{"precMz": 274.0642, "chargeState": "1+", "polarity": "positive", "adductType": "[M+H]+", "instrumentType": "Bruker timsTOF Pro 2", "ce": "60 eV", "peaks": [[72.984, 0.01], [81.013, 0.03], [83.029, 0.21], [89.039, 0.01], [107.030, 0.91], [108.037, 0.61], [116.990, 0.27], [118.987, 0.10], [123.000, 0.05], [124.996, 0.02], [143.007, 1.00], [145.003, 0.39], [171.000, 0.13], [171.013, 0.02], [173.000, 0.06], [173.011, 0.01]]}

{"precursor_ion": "C12H14ClFNO3+", "formula": "C12H13ClFNO3", "groups": "ester; amide; benzene ring; aryl fluoride; aryl chloride", "smiles": "CCOC(=O)CNC(=O)c1cc(C)c(F)cc1Cl", "name": "ethyl 2-[(2-chloro-4-fluoro-5-methylphenyl)formamido]acetate"}
